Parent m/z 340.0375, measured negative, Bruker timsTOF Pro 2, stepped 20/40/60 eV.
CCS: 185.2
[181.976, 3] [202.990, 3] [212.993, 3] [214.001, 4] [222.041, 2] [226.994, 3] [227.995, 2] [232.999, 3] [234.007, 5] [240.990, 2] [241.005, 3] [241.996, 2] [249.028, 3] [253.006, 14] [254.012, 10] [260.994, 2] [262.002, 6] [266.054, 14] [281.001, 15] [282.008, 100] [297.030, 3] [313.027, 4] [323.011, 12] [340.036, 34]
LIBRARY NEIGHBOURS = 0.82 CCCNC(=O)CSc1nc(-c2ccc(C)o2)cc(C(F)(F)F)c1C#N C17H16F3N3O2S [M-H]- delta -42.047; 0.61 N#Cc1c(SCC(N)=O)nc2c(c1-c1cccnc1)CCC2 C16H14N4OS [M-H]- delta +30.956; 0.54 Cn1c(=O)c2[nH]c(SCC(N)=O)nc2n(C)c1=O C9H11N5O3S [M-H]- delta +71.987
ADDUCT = [M-H]-
FORMULA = C14H10F3N3O2S
PRECURSOR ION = C14H9F3N3O2S-
FRAGMENTS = 323.011 C14H6F3N2O2S-; 282.008 C12H5F3N2OS-; 281.001 C12H4F3N2OS-; 262.002 C12H4F2N2OS-; 253.006 C11H4F3N2S-
SMILES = Cc1ccc(-c2cc(C(F)(F)F)c(C#N)c(SCC(N)=O)n2)o1
